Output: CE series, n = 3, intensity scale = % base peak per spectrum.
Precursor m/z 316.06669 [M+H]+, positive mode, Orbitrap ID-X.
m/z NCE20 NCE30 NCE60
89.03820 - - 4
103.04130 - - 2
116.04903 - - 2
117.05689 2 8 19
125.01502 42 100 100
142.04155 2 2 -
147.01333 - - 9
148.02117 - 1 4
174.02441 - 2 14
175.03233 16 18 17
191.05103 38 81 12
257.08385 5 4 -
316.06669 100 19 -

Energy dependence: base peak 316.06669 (C16H15ClN3S+) at low CE -> 125.01502 (C7H6Cl+) at high CE.
1. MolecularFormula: C16H14ClN3S
2. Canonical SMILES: Nn1cc(-c2ccccc2)nc1SCc1ccccc1Cl
3. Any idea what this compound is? 2-[(2-chlorobenzyl)sulfanyl]-4-phenyl-1H-imidazol-1-amine
